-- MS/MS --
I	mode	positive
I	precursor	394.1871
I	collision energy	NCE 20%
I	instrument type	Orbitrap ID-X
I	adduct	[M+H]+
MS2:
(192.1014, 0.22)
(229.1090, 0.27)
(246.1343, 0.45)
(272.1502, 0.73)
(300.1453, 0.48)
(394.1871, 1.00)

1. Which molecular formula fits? C21H23N5O3
2. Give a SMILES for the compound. CC(Oc1ccccc1)C(=O)NCCn1nc(-c2cccnc2)n(C2CC2)c1=O
